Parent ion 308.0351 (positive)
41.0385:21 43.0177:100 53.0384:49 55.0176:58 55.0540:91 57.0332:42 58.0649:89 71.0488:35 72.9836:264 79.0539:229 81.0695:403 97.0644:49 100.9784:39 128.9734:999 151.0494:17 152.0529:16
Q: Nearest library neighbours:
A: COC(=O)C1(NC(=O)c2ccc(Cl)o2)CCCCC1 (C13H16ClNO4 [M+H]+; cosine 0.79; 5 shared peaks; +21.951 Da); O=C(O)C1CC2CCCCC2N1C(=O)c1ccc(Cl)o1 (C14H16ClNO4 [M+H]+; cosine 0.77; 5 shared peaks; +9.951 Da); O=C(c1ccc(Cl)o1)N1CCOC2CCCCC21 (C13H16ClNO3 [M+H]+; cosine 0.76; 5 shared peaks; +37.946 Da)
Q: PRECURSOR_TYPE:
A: [M+H]+
Q: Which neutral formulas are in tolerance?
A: C11H14ClNO5S (-1.0 ppm), C10H12ClFN3O3P (-3.5 ppm), C12H9N3O5S (+5.0 ppm); 38 CHNOPSFCl formulas within 5 ppm
Q: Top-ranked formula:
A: C11H14ClNO5S
Q: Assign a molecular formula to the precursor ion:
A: C11H15ClNO5S+
Q: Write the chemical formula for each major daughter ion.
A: 128.9734 C5H2ClO2+; 81.0695 C6H9+; 79.0539 C6H7+; 72.9836 C3H2Cl+; 43.0177 C2H3O+
Q: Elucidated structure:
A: O=C(NS(=O)(=O)CC1CCCCO1)c1ccc(Cl)o1
Q: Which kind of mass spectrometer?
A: Orbitrap ID-X
Q: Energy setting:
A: 60% (normalized)
